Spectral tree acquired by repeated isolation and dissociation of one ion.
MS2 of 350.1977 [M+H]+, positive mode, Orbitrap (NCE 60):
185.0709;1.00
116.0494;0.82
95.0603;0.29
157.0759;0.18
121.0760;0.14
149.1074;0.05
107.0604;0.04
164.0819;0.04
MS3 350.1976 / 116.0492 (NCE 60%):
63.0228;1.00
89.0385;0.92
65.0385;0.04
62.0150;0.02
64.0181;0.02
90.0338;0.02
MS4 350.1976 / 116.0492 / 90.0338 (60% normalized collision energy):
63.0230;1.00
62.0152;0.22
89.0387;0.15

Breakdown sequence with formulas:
C20H24N5O+, minus C12H18N4O gives C8H6N+, minus C2H2 gives C6H4N+
formula	C20H23N5O
smiles	Cn1nc(-c2ccccc2)cc1C(=O)N1CCC(c2ccnn2C)CC1
